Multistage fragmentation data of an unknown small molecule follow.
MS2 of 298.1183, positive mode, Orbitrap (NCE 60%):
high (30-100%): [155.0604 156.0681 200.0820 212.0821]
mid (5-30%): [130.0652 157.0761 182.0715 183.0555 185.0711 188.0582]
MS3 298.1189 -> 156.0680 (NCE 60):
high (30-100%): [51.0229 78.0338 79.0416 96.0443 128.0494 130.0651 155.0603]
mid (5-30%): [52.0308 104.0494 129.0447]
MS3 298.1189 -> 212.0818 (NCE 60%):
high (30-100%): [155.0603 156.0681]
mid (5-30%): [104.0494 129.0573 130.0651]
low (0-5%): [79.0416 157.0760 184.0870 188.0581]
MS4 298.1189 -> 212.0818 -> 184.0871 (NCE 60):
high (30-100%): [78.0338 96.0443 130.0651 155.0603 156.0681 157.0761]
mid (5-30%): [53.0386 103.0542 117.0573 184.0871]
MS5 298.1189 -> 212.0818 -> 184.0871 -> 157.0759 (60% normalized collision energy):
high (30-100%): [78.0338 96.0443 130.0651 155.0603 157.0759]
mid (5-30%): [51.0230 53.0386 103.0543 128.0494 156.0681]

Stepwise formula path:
C16H16N3O3+ -(C6H8NO3)-> C10H8N2+
C16H16N3O3+ -(C4H6O2)-> C12H10N3O+ -(CO)-> C11H10N3+ -(CHN)-> C10H9N2+
Precursor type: [M+H]+
Anyone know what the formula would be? C16H15N3O3
Resolved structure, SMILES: c1ccc(-c2ccc(C(=O)NCC3(C(=O)O)CC3)cn2)nc1
